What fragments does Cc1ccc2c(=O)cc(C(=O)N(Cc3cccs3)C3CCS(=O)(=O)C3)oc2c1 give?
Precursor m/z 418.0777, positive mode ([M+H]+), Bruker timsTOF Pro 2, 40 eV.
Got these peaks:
           MZ Intensity (%)
===========================
      97.0109           100
      99.0065             5
     161.0600            12
     256.0972             5
